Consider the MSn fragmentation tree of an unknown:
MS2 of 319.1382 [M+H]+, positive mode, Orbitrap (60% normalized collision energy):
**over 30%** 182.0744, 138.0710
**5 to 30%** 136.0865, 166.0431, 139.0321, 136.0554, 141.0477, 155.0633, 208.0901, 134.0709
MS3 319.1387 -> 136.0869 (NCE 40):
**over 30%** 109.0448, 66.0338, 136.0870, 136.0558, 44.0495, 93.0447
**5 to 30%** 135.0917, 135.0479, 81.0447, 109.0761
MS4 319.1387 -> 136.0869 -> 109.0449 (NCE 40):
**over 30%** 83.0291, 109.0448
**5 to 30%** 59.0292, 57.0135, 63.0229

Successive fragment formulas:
C16H20FN4S+ -(C9H10FNS)-> C7H10N3+
{"formula": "C16H19FN4S", "smiles": "CSc1ncc(C)c(N2CCN(c3ccc(F)cc3)CC2)n1", "name": "4-[4-(4-fluorophenyl)piperazin-1-yl]-5-methyl-2-(methylsulfanyl)pyrimidine"}
